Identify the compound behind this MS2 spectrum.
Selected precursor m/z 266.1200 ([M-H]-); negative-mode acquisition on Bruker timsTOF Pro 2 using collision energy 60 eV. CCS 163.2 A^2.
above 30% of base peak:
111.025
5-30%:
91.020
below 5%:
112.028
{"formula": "C14H18FNO3", "smiles": "O=C(O)C1CCCN1CCCOc1ccc(F)cc1", "name": "(2R)-1-[3-(4-fluorophenoxy)propyl]pyrrolidine-2-carboxylic acid"}
